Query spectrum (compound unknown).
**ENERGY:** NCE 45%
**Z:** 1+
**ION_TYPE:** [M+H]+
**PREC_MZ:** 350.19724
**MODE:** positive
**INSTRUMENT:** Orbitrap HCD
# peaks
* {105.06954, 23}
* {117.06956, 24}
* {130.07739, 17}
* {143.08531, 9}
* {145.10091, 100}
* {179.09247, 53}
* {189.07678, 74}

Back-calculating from [M+H]+, 350.19724 - 1.0073 yields a neutral mass of 349.1900 Da.
At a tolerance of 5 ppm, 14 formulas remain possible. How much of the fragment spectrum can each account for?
C20H31NS2 +0.5 ppm, 58%
C20H23N5O -0.9 ppm, 100%
C17H24FN5O2 -4.1 ppm, 100%
Coverage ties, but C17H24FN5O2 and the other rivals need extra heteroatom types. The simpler C20H23N5O is right (-0.9 ppm; RDBE 12).
Key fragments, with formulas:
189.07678 C9H9N4O+, loss of C11H15N
145.10091 C11H13+, loss of C9H11N5O
143.08531 C11H11+, loss of C9H13N5O
130.07739 C10H10+, loss of C10H14N5O
117.06956 C9H9+, loss of C11H15N5O
105.06954 C8H9+, loss of C12H15N5O
Explained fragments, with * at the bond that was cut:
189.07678 *C(=O)Cc1nc2nc(C)cc(C)n2n1
145.10091 *CCCC(*)c1ccccc1C
143.08531 *CCCC(*)c1ccccc1C
130.07739 *CCC(*)c1ccccc1C
So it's Cc1cc(C)n2nc(CC(=O)N3CCCC3c3ccccc3C)nc2n1, which fits C20H23N5O.
